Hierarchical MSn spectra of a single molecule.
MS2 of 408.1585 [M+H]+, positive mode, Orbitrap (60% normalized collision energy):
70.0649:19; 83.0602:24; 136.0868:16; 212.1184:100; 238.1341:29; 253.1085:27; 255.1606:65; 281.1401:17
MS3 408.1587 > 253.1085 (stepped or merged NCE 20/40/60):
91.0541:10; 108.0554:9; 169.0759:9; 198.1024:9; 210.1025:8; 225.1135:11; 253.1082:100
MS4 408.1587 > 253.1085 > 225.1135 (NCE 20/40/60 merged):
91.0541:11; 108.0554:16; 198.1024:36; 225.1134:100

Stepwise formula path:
C22H23ClN5O+ -(C8H10ClN)-> C14H13N4O+ -(CO)-> C13H13N4+
1. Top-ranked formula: C22H22ClN5O
2. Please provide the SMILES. Cc1ccccc1-c1ccc(N2CCN(C(=O)Nc3ccccc3Cl)CC2)nn1
